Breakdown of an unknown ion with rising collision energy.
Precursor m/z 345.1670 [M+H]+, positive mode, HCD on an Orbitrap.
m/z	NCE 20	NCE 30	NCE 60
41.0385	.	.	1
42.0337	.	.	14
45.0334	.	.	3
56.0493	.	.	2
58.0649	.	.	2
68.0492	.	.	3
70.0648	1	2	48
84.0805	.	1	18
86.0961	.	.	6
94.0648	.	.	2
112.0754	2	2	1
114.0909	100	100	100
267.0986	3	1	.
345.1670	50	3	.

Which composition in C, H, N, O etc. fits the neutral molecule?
C16H20N6O3
Structural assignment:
NC(=O)c1ccc(C(=O)Nc2cnn(CCN3CCOCC3)c2)nc1
